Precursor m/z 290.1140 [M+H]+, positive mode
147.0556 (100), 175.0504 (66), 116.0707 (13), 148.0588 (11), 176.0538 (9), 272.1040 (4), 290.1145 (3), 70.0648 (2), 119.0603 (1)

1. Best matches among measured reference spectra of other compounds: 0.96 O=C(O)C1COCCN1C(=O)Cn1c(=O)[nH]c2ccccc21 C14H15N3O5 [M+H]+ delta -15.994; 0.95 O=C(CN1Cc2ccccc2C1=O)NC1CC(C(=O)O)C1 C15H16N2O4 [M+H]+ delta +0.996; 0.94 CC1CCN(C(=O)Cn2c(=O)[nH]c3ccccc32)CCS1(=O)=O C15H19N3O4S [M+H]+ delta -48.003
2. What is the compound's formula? C14H15N3O4
3. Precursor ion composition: C14H16N3O4+
4. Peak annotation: 175.0504 C9H7N2O2+, 147.0556 C8H7N2O+, 116.0707 C5H10NO2+
5. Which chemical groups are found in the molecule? carboxylic acid; amide; benzene ring; imidazole
6. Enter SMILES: N(CC(=O)O)(C(=O)Cn1c(=O)[nH]c2ccccc21)C1CC1
7. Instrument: Bruker timsTOF Pro 2
8. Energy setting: 20 eV
9. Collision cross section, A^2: 162.7
